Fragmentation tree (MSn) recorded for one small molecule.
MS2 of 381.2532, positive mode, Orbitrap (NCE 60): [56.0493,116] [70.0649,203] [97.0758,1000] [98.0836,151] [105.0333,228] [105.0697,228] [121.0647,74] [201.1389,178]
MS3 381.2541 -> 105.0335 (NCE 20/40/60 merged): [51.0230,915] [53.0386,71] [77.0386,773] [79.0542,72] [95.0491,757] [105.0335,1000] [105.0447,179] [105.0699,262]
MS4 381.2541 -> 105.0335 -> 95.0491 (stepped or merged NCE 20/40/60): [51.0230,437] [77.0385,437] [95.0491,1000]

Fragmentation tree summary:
C24H33N2O2+ -(C17H28N2O)-> C7H5O+
{"adduct": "[M+H]+", "formula": "C24H32N2O2", "class": "Carbonyl compounds", "name": "Eprazinone", "smiles": "CC(CN1CCN(CC(OCC)c2ccccc2)CC1)C(=O)c1ccccc1"}
